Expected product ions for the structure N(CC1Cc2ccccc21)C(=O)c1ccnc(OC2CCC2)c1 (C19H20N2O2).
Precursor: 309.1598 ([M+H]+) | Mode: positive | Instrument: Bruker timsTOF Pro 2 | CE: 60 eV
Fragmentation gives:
{"mzs": [77.026, 78.034, 91.055, 94.029, 95.037, 115.055, 117.069, 121.040, 122.024, 127.055, 128.063, 129.070, 132.081, 141.071, 152.062, 153.070, 165.070, 167.073, 180.082], "intensities": [15, 7, 36, 34, 100, 71, 30, 8, 9, 9, 14, 10, 11, 21, 15, 16, 14, 18, 7], "label": ["C5H3N+", "C5H4N+", "C7H7+", "C5H4NO+", "C5H5NO+", "C9H7+", "C9H9+", "C6H5N2O+", "C6H4NO2+", "", "", "", "C9H10N+", "", "", "", "", "", ""]}
CCS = 175.8
